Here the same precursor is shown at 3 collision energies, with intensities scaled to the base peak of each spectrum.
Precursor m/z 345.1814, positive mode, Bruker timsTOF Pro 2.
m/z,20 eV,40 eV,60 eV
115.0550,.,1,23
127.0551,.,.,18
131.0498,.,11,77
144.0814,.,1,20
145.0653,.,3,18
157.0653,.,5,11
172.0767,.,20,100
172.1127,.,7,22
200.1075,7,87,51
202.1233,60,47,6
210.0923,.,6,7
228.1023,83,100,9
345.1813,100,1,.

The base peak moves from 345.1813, C19H25N2O4+, at the lowest energy to 172.0767, C11H10NO+, at the highest.
1. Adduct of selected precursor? [M+H]+
2. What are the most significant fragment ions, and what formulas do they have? 228.1023 C14H14NO2+; 202.1233 C13H16NO+; 200.1075 C13H14NO+; 172.1127 C12H14N+; 172.0767 C11H10NO+; 157.0653 C11H9O+; 145.0653 C10H9O+; 144.0814 C10H10N+
3. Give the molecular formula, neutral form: C19H24N2O4
4. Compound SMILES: COC1COCC1NC(=O)N1CCCC2(C=Cc3ccccc3O2)C1
